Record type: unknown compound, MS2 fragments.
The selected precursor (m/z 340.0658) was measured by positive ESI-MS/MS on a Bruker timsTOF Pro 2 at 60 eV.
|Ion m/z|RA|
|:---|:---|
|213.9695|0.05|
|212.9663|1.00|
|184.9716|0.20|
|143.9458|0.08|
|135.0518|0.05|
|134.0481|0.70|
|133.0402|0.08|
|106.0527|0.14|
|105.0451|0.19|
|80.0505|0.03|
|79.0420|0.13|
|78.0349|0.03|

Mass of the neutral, [M+H]+ basis: 340.0658 - 1.0073 = 339.0585 Da
Elemental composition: C14H18BrN3O2, +0.8 ppm, RDBE 7.
Working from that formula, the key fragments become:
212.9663 C7H6BrN2O+, loss of C7H13NO
184.9716 C6H6BrN2+, loss of C8H13NO2
134.0481 C7H6N2O+, loss of C7H13BrNO
133.0402 C7H5N2O+, loss of C7H14BrNO
106.0527 C6H6N2+, loss of C8H13BrNO2
105.0451 C6H5N2+, loss of C8H14BrNO2
80.0505 C5H6N+, loss of C9H13BrN2O2
79.0420 C5H5N+, loss of C9H14BrN2O2
Explained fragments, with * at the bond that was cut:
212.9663 *C(=O)Nc1cc(Br)cnc1C
184.9716 *Nc1cc(Br)cnc1C
134.0481 *C(=O)Nc1cc(*)cnc1C
133.0402 *C(=O)Nc1cc(*)cnc1C
Answer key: N-(5-bromo-2-methylpyridin-3-yl)-5-oxa-8-azaspiro[2.6]nonane-8-carboxamide (C14H18BrN3O2); SMILES Cc1ncc(Br)cc1NC(=O)N1CCOCC2(CC2)C1
